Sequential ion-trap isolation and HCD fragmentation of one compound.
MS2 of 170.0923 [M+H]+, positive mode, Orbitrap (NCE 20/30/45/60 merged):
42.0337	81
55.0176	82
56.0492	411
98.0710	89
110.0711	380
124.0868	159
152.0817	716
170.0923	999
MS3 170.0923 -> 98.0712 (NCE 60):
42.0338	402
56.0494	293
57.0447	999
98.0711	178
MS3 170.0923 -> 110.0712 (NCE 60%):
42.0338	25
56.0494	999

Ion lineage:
C7H12N3O2+ -(C3H4O2)-> C4H8N3+
C7H12N3O2+ -(C2H4O2)-> C5H8N3+
1. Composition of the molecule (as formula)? C7H11N3O2
2. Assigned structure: Cc1nnc(CCC(=O)O)n1C
